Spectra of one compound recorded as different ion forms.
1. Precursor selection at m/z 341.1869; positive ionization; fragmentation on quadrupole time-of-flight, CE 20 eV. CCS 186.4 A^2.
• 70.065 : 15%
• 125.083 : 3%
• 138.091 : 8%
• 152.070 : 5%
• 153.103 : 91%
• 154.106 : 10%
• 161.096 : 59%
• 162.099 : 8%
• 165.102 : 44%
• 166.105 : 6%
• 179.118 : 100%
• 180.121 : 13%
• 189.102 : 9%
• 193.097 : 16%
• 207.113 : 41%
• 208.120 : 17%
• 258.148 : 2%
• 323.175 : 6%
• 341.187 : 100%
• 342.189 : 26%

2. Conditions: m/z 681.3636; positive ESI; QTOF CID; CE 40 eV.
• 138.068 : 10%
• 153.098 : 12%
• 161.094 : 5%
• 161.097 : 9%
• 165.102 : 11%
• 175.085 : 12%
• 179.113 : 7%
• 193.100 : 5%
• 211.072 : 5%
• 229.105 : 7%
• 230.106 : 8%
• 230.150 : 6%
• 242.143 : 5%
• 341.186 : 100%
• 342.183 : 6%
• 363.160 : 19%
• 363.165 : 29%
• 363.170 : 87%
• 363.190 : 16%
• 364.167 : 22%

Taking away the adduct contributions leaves 340.1796 from 341.1869 as [M+H]+, 340.1782 from 681.3636 as [2M+H]+.
formula: C20H24N2O3
fragments: from the [M+H]+ precursor, 207.113 C11H15N2O2+, 179.118 C10H15N2O+, 165.102 C9H13N2O+, 161.096 C11H13O+, 153.103 C8H13N2O+
smiles: Cc1cc(C2CCCN2C(=O)C(C)Oc2ccc3c(c2)CCC3)no1
